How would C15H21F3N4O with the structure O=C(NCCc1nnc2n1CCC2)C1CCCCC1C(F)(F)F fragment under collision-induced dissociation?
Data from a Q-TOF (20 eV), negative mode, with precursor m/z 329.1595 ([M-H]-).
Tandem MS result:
Major (> 30 %): 134.060,269.143
Moderate (5–30 %): 269.155,289.156,309.152
CCS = 174.2
